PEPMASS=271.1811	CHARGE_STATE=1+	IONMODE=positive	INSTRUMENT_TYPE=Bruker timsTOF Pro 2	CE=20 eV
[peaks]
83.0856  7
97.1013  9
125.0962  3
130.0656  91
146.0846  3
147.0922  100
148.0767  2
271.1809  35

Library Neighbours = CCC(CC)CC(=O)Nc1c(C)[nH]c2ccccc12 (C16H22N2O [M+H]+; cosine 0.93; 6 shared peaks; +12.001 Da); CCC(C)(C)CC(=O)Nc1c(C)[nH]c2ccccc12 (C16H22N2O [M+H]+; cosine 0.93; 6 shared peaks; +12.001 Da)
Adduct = [M+H]+
Neutral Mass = 270.1732
Formula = C17H22N2O
Rdbe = 8
Name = N-(2-methyl-1H-indol-3-yl)-2-(1-methylcyclopentyl)acetamide
Smiles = C1(C)(CC(=O)Nc2c(C)[nH]c3ccccc23)CCCC1
